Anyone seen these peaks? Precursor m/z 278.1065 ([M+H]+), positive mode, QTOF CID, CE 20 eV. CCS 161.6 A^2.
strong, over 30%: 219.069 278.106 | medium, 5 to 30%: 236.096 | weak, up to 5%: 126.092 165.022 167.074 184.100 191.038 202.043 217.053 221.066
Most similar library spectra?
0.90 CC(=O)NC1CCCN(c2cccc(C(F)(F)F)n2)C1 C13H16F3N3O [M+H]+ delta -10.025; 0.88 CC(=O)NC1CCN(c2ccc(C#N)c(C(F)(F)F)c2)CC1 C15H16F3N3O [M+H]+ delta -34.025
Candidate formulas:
C6H14F3N5O4 (-2.0 ppm), C14H16ClN3O (+3.7 ppm), C12H20FNOS2 (+7.9 ppm); 25 CHNOPSFCl formulas within 10 ppm
Composition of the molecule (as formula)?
C14H16ClN3O
Determine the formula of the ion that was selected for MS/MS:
C14H17ClN3O+
Assigned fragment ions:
236.096 C12H15ClN3+; 219.069 C12H12ClN2+; 165.022 C8H6ClN2+; 126.092 C7H12NO+
Which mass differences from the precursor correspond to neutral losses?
C2H2O (ketene) to 236.096
Can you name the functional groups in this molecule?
amide; aniline nitrogen; nitrile; benzene ring; piperidine; aryl chloride
Compound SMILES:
CC(=O)NC1CCN(c2ccc(Cl)cc2C#N)CC1
